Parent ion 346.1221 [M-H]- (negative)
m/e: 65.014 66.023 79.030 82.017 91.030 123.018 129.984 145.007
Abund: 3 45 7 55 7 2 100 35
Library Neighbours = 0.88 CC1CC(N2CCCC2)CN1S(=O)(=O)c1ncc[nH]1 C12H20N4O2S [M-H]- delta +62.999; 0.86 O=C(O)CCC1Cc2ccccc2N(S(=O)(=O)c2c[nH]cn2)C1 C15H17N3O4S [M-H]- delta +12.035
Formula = C17H21N3O3S
Fragments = 145.007 C4H5N2O2S-, 129.984 C3H2N2O2S-, 66.023 C3H2N2-
Smiles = CC(NC(=O)CS(=O)(=O)c1ncc[nH]1)c1ccc2c(c1)CCCC2
Name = 2-(1H-imidazole-2-sulfonyl)-N-[1-(5,6,7,8-tetrahydronaphthalen-2-yl)ethyl]acetamide
Instrument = Bruker timsTOF Pro 2
Collision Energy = 60 eV
Ccs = 183.2
